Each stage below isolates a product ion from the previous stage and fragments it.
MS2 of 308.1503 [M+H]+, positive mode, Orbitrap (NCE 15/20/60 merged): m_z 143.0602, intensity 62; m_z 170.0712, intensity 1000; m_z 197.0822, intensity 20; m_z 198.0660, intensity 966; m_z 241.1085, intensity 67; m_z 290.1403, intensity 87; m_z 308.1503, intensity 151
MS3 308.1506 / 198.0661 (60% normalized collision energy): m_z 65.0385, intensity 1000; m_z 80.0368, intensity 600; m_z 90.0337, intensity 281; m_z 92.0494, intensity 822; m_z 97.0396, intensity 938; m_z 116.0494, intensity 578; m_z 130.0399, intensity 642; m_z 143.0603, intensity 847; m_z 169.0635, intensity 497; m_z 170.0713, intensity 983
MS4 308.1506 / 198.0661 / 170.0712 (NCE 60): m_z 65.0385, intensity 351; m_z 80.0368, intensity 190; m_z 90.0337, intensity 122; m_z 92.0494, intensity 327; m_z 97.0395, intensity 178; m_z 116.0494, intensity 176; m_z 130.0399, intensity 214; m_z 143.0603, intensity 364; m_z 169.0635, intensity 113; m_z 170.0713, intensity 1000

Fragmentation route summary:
C17H18N5O+, minus C6H10N2 gives C11H8N3O+, minus CO gives C10H8N3+
1. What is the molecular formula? C17H17N5O
2. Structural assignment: O=C(NCCn1cccc1)c1cccc(Nc2ncccn2)c1
